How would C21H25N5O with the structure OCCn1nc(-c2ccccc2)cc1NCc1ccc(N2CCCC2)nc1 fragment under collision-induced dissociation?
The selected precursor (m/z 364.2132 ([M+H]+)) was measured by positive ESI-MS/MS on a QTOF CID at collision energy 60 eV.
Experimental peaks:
161.1079 100 C10H13N2+
133.0765 81 C8H9N2+
106.0656 39
134.0967 11
118.0656 8 C8H8N+
119.0610 7 C7H7N2+
120.0686 6 C7H8N2+
160.1000 5 C10H12N2+
144.0806 4 C10H10N+
132.0817 4 C9H10N+
92.0497 4 C6H6N+
132.0682 3 C8H8N2+
93.0574 3 C6H7N+
79.0547 3 C6H7+
117.0570 2 C8H7N+
